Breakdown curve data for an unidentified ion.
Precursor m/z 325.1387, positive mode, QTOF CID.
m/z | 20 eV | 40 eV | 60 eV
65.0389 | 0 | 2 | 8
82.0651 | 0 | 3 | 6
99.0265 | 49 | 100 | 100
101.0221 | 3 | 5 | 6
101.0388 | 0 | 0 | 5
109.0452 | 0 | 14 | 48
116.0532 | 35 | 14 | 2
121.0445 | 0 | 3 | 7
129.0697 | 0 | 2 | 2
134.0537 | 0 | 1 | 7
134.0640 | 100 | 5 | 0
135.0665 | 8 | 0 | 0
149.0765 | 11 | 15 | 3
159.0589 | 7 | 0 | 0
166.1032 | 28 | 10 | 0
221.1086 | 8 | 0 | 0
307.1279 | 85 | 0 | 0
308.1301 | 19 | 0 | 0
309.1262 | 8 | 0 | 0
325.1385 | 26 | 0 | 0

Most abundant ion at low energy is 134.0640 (C5H12NOS+); at high energy it is 99.0265 (C5H7S+).
- Which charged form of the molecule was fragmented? [M+H]+
- Note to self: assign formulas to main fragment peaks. 307.1279 C16H20FN2OS+; 166.1032 C10H13FN+; 149.0765 C10H10F+; 134.0640 C5H12NOS+; 116.0532 C5H10NS+; 109.0452 C7H6F+; 99.0265 C5H7S+
- Top-ranked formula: C16H21FN2O2S
- Annotated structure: c1(F)ccccc1C1(CNC(=O)NCC2(O)CCSC2)CC1
